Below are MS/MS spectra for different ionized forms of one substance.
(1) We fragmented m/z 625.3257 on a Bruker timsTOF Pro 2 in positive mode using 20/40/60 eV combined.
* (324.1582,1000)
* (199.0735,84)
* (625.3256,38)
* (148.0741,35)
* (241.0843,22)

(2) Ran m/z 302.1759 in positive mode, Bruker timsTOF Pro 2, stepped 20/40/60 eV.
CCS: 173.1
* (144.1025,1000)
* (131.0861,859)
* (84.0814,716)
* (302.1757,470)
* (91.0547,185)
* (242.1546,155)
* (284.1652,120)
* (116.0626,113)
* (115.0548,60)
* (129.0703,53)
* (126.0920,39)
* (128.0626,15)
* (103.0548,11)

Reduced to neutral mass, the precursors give 301.1682 from 625.3257 as [2M+Na]+, 301.1686 from 302.1759 as [M+H]+.
Formula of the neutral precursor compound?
C18H23NO3
Formula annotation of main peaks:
from the [M+H]+ precursor, 242.1546 C16H20NO+; 144.1025 C7H14NO2+; 131.0861 C10H11+; 91.0547 C7H7+; 84.0814 C5H10N+
Which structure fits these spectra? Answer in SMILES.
C1CCCC(CC(=O)O)N1C(=O)Cc1ccc2c(c1)CCC2
